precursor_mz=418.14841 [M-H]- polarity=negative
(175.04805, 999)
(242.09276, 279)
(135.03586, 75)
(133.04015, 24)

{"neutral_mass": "419.1569", "candidate_formulas": "C25H25NO3S (+0.4 ppm), C13H26FN3O11 (+1.3 ppm), C16H31ClFNO6S (+2.9 ppm), C20H20F3N5O2 (-2.9 ppm), C11H30N7O4PS2 (+4.4 ppm); 68 CHNOPSFCl formulas within 5 ppm", "formula": "C20H20F3N5O2", "rdbe": "12", "smiles": "CN(c1ncccc1C(F)(F)F)C1CCCN(C(=O)c2cc(-c3ccco3)[nH]n2)C1", "instrument": "Orbitrap ID-X", "collision_energy": "45% (normalized)"}
